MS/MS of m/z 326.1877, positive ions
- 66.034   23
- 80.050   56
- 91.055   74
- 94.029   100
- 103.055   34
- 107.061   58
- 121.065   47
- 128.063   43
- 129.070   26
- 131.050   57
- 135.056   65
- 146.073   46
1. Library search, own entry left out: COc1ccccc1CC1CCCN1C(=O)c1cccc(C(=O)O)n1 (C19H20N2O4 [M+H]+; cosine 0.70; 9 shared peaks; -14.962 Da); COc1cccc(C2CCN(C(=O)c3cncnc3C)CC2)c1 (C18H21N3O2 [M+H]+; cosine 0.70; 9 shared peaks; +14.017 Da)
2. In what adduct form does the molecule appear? [M+H]+
3. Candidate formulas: C18H28ClNO2 (-1.3 ppm), C13H25F2N3O4 (-2.7 ppm), C19H23N3O2 (+4.3 ppm), C14H24ClN7 (+6.9 ppm), C13H28FN3O3S (-9.6 ppm); 26 CHNOPSFCl formulas within 10 ppm
4. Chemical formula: C19H23N3O2
5. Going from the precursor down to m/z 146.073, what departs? C11H16O2
6. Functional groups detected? amide, methoxy, benzene ring, pyrimidine
7. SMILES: COc1cccc(C2CC(N(C)C(=O)c3cnc(C)nc3C)C2)c1
8. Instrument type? Bruker timsTOF Pro 2
9. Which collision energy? 60 eV
10. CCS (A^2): 177.2
